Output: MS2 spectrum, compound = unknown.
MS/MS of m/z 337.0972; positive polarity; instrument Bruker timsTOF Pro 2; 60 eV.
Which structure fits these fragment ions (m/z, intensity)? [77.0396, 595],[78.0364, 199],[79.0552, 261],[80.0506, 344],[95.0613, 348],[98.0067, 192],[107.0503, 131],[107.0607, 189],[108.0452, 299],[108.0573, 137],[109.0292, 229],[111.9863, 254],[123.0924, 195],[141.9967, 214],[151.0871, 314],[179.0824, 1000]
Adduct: [M+H]+
Formula: C14H16N4O4S
Structure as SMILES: CCc1n[nH]c(=O)c(C(=O)NCc2nc(C(=O)O)cs2)c1CC
